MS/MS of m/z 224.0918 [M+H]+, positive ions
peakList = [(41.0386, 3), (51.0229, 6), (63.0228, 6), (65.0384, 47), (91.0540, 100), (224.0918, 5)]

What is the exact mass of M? 223.0845. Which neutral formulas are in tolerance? C11H13NO4 (+0.3 ppm), C9H15F2NOS (+1.3 ppm), C6H14ClN5O2 (+4.1 ppm), C8H14FNO5 (-4.8 ppm). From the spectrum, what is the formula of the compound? C11H13NO4. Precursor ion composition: C11H14NO4+. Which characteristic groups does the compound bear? carboxylic acid; ester; primary amine; benzene ring. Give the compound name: H-Asp(OBzl)-OH. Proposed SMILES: NC(CC(=O)OCc1ccccc1)C(=O)O. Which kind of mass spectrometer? Orbitrap ID-X, MSn scans merged into one pseudo-MS2. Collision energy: merged NCE 15/20/40/60.
